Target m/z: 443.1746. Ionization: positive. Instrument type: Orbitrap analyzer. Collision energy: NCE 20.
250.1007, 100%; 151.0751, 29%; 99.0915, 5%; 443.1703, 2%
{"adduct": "[M+H]+", "formula": "C22H26N4O4S", "fragments": "250.1007 C12H16N3OS+, 151.0751 C9H11O2+, 99.0915 C5H11N2+", "smiles": "COc1ccc(CNC(=O)N2CCN(Cc3nc(-c4ccco4)cs3)CC2)cc1OC"}
